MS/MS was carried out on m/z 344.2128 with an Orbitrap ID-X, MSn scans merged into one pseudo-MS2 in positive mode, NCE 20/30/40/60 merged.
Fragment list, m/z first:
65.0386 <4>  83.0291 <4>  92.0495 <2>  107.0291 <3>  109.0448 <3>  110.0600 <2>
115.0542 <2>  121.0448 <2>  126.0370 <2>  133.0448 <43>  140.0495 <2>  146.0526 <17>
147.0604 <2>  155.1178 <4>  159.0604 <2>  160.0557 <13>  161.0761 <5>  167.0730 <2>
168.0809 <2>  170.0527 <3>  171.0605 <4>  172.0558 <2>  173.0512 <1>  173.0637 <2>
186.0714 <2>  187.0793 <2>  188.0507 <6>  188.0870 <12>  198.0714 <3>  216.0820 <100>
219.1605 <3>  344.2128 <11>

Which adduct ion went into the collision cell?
[M+H]+
Identify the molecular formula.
C20H26FN3O
Annotation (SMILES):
CCCN1CCN(C(=O)c2cc(-c3ccc(F)cc3)cn2CC)CC1
Which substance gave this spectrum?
1-[1-ETHYL-4-(4-FLUOROPHENYL)-1H-PYRROLE-2-CARBONYL]-4-PROPYLPIPERAZINE
